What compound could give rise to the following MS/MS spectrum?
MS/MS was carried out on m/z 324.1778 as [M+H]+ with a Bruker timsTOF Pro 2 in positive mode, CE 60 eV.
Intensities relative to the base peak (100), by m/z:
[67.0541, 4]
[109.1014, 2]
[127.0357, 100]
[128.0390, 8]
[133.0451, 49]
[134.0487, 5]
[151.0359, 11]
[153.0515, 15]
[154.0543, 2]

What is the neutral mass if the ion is [M+H]+? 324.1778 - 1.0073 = 323.1705 Da.
For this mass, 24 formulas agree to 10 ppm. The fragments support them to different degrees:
C11H23F2N7S +0.5 ppm, 54%
C18H23F2NO2 +2.6 ppm, 92%
C12H25N3O7 +3.9 ppm, 54%
C11H20F3N7O +7.4 ppm, 55%
C13H21F4N5 -8.6 ppm, 54%
Looks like C18H23F2NO2 is the answer: fragments fit, +2.6 ppm, RDBE 7.
Subformula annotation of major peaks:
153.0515 C9H7F2+, loss of C9H17NO2
151.0359 C9H5F2+, loss of C9H19NO2
133.0451 C9H6F+, loss of C9H18FNO2
127.0357 C7H5F2+, loss of C11H19NO2
67.0541 C5H7+, loss of C13H17F2NO2
Explained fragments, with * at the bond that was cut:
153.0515 *C1CC1c1c(F)cccc1F
151.0359 *C1CC1c1c(F)cccc1F
127.0357 *C(*)c1c(F)cccc1F
67.0541 *CCCCC*
Formula C18H23F2NO2 - structure C(NC(=O)C1CC1c1c(F)cccc1F)C1(CO)CCCCC1.
